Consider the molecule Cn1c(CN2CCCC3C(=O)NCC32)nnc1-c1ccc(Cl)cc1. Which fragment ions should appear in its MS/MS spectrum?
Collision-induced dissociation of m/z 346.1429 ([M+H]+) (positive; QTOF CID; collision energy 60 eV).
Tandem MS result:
(96.082,0.23) (C6H10N+), (110.060,0.21) (C6H8NO+), (110.097,0.21) (C7H12N+), (124.076,0.45) (C7H10NO+), (125.108,0.09) (C7H13N2+), (152.027,0.17), (153.103,1.00) (C8H13N2O+), (194.048,0.12) (C9H9ClN3+)
Ion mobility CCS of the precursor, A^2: 186.2
